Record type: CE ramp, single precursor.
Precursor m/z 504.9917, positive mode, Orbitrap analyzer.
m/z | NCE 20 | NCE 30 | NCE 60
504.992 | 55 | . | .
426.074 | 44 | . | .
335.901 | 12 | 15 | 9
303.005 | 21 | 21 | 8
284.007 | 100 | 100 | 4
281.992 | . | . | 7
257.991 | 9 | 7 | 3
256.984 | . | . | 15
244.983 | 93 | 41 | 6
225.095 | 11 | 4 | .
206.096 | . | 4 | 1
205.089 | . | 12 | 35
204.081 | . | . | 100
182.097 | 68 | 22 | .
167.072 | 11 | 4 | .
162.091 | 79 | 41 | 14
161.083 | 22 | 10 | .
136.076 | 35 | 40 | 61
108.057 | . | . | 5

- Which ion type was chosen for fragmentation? [M+H]+
- Empirical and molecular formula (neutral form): C22H19Br2FN2O
- Structure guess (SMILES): COc1cccc(NCC(F)Cn2c3ccc(Br)cc3c3cc(Br)ccc32)c1
- Title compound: P7C3-A20
